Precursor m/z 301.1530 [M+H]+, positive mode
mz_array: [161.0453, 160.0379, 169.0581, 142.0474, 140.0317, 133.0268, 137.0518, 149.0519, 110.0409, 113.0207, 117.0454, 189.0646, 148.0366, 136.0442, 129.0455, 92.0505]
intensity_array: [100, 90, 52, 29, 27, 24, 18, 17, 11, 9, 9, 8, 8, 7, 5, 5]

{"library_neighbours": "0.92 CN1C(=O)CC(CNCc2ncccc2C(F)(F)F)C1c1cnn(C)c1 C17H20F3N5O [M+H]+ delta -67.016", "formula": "C15H19F3N2O", "fragments": "189.0646 C8H8F3N2+, 161.0453 C7H6F3N+, 160.0379 C7H5F3N+", "name": "1-{[3-(trifluoromethyl)pyridin-2-yl]methyl}-1-azaspiro[4.4]nonan-4-ol", "smiles": "OC1CCN(Cc2ncccc2C(F)(F)F)C12CCCC2", "instrument": "Bruker timsTOF Pro 2", "collision_energy": "60 eV", "ccs": "162.2"}
